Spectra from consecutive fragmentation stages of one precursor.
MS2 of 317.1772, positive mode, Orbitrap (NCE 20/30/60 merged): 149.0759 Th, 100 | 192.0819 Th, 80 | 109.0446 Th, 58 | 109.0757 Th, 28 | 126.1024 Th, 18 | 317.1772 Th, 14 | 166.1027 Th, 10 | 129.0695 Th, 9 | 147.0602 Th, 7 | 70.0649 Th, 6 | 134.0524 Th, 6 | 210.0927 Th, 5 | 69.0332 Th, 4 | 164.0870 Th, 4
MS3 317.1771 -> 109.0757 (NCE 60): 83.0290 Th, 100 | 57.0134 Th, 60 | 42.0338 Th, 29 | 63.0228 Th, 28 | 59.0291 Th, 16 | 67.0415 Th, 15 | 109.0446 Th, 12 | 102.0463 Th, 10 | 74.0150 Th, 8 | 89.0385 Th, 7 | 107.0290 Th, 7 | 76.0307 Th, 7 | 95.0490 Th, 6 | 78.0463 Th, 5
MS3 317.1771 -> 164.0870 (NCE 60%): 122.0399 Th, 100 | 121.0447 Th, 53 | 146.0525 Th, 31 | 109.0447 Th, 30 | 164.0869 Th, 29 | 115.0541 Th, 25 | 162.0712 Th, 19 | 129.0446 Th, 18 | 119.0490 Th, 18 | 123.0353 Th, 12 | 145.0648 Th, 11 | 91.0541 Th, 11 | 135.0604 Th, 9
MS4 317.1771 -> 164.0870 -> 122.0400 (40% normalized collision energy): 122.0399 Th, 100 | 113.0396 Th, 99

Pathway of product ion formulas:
C17H22FN4O+ -(C11H13FN2O)-> C6H9N2+
C17H22FN4O+ -(C7H11N3O)-> C10H11FN+ -(C3H6)-> C7H5FN+
Q: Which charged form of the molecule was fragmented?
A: [M+H]+
Q: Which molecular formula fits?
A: C17H21FN4O
Q: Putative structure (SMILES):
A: Cn1cc(CCNC(=O)N2CCCC2c2ccc(F)cc2)cn1
